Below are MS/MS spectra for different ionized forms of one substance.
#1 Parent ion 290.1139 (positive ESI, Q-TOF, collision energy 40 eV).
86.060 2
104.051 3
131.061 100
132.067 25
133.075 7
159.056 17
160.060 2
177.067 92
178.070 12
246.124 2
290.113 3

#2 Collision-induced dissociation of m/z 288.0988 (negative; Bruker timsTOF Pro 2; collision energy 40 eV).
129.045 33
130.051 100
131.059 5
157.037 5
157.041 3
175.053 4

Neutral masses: 289.1066 from 290.1139 as [M+H]+, 289.1061 from 288.0988 as [M-H]-.
Anyone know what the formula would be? C14H15N3O4. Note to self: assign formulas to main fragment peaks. from the [M+H]+ precursor, 159.056 C9H7N2O+; 133.075 C8H9N2+; 131.061 C8H7N2+. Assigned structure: O1CCN(C(=O)Cc2c[nH]c3ncccc23)C(C(=O)O)C1.
